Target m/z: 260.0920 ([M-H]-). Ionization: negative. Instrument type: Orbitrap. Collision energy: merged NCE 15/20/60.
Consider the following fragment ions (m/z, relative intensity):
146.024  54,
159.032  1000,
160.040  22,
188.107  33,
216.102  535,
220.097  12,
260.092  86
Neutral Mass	261.1001
Fragments	216.102 C13H14NO2-; 188.107 C12H14NO-; 159.032 C9H5NO2-; 146.024 C8H4NO2-
Formula	C14H15NO4
Smiles	CCCCC(C(=O)O)N1C(=O)c2ccccc2C1=O
